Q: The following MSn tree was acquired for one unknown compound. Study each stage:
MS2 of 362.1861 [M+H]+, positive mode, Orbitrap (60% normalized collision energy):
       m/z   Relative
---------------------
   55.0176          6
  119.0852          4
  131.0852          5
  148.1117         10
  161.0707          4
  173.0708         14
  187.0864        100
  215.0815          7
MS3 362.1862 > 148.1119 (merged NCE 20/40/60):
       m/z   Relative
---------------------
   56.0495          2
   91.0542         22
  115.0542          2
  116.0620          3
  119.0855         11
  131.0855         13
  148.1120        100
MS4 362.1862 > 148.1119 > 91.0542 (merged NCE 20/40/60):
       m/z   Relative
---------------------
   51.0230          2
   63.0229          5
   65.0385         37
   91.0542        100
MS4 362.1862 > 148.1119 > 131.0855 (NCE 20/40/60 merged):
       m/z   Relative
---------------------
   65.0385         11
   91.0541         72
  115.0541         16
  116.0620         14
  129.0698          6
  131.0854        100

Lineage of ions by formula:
C22H24N3O2+ -(C12H10N2O2)-> C10H14N+ -(C3H7N)-> C7H7+
C22H24N3O2+ -(C12H10N2O2)-> C10H14N+ -(H3N)-> C10H11+
FORMULA: C22H23N3O2
SMILES: CC1CN(C(=O)CCCc2nc3ccccc3c(=O)[nH]2)Cc2ccccc21
